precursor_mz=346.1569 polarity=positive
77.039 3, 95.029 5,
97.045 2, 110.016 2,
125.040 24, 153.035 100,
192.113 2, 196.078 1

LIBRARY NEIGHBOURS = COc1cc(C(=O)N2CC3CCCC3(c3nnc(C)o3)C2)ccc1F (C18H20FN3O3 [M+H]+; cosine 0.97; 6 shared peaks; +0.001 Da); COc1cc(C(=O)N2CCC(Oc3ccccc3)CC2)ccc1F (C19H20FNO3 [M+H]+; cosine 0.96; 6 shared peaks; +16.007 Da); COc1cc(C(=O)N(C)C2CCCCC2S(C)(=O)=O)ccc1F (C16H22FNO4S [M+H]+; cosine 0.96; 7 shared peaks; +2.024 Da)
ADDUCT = [M+H]+
FORMULA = C18H20FN3O3
SMILES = COc1ccc(N2CCN(C(=O)c3ccc(F)c(OC)c3)CC2)nc1
INSTRUMENT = Bruker timsTOF Pro 2
COLLISION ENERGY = 40 eV
CCS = 178.2
